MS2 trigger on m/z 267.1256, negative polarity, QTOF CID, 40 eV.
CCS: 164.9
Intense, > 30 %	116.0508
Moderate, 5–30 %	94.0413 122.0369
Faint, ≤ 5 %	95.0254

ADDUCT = [M-H]-
FORMULA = C15H16N4O
FRAGMENTS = 122.0369 C5H4N3O-, 116.0508 C8H6N-, 94.0413 C4H4N3-
GROUPS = amide; benzene ring; pyrrolidine
SMILES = O=C(CCc1nnc[nH]1)N1C2CCC1c1ccccc12
